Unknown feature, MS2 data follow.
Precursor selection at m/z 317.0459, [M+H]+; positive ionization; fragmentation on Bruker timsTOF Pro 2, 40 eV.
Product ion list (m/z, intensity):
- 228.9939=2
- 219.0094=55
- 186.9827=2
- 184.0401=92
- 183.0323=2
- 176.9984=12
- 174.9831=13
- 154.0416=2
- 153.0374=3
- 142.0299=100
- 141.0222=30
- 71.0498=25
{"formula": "C13H14Cl2N2O3", "smiles": "CC(=O)Nc1cc(Cl)c(NC(=O)C2CCCO2)c(Cl)c1"}
